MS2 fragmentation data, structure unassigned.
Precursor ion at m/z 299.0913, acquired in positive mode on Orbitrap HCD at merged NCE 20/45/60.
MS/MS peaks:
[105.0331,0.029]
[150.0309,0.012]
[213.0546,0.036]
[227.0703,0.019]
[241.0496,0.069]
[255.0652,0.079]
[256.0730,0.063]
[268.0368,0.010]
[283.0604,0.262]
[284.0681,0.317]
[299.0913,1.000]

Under [M+H]+, neutral M equals 299.0913 - 1.0073 = 298.0840 Da.
27 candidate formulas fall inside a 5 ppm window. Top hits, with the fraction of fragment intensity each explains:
C17H14O5 -0.3 ppm, 100%
C15H16F2O2S +0.4 ppm, 100%
C8H16FN4O5P -0.7 ppm, 97%
Tie-break: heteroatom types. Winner C17H14O5 (-0.3 ppm, RDBE 11); runner-up C15H16F2O2S needs more element kinds.
Product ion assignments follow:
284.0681 C16H12O5+, loss of a methyl radical (CH3)
283.0604 C16H11O5+, loss of CH4
256.0730 C15H12O4+, loss of C2H3O
255.0652 C15H11O4+, loss of C2H4O
241.0496 C14H9O4+, loss of C3H6O
Natural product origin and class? Shikimates and Phenylpropanoids; Flavonoids
Verdict: 5-Hydroxy-3,7-dimethoxyflavone, formula C17H14O5, SMILES COc1cc(O)c2c(=O)c(OC)c(-c3ccccc3)oc2c1.
